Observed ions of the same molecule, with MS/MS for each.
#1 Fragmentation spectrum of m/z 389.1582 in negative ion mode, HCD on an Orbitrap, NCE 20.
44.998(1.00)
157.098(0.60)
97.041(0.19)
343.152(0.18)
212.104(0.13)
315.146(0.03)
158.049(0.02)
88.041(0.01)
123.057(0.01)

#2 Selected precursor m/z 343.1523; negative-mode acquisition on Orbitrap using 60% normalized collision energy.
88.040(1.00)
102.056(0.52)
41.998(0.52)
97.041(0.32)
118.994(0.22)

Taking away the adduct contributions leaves 344.1600 from 389.1582 as [M+HCOO]-, 344.1596 from 343.1523 as [M-H]-.
{"formula": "C16H20N6O3", "fragments": "from the [M-H]- precursor, 102.056 C4H8NO2-; 88.040 C3H6NO2-; 41.998 CNO-", "smiles": "COCC(=O)N1CCN(C(=O)Cn2nnnc2-c2ccccc2)CC1"}
